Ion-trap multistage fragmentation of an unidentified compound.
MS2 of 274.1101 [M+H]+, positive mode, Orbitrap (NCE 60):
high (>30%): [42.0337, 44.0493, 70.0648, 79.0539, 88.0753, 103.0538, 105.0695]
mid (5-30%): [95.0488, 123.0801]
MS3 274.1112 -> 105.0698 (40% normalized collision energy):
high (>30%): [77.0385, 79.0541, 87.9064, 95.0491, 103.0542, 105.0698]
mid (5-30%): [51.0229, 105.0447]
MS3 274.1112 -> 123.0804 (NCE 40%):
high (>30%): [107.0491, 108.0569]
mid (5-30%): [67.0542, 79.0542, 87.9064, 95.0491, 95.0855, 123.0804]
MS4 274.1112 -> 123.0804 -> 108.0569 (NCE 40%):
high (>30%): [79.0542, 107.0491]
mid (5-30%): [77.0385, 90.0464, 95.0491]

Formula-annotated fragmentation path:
C12H20NO4S+ -(C4H11NO4S)-> C8H9+
State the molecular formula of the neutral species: C12H19NO4S
Q: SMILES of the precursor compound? C(O)CN(CCO)S(=O)(=O)c1ccc(C)cc1C
